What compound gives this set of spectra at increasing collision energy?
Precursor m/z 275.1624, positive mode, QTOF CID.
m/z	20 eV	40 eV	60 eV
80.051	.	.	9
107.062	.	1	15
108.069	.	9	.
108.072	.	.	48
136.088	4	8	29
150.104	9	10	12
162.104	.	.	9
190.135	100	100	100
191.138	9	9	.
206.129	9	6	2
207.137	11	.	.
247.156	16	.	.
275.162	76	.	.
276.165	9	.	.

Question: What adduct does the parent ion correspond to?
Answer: [M+H]+
Question: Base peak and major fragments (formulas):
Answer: 190.135 C11H16N3+, 150.104 C8H12N3+, 136.088 C7H10N3+, 107.062 C6H7N2+
Question: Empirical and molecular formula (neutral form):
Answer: C13H18N6O
Question: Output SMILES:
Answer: Cc1cc(N2CCC(O)(Cn3ccnn3)C2)nc(C)n1
